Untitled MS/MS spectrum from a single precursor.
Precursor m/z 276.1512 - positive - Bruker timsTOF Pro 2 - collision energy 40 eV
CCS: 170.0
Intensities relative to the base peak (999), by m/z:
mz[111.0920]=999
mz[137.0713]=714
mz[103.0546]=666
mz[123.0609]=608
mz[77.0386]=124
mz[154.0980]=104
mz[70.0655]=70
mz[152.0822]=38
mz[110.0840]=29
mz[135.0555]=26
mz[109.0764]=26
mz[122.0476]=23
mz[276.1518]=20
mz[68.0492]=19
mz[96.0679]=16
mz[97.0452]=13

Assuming [M+H]+, what neutral mass results? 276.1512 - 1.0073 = 275.1439 Da.
Tolerance 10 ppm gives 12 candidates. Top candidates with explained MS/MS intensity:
C15H18FN3O +1.9 ppm, 99%
C12H19F2N3O2 -2.2 ppm, 79%
C8H15F2N9 +7.5 ppm, 73%
C10H21N5O2S +8.5 ppm, 61%
Record: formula C15H18FN3O; mass accuracy +1.9 ppm; RDBE 8; chosen by fragment support.
Assign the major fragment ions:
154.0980 C7H12N3O+, loss of C8H7F
152.0822 C7H10N3O+, loss of C8H9F
137.0713 C7H9N2O+, loss of C8H10FN
123.0609 C8H8F+, loss of C7H11N3O
111.0920 C6H11N2+, loss of C9H8FNO
103.0546 C8H7+, loss of C7H12FN3O
77.0386 C6H5+, loss of C9H14FN3O; phenyl
Portions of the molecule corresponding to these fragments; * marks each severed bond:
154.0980 *NC(=O)c1c(C)nn(C)c1C
152.0822 *NC(=O)c1c(C)nn(C)c1C
137.0713 *C(=O)c1c(C)nn(C)c1C
123.0609 *C(C)c1cccc(F)c1
The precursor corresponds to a C15H18FN3O species with structure Cc1nn(C)c(C)c1C(=O)NC(C)c1cccc(F)c1.
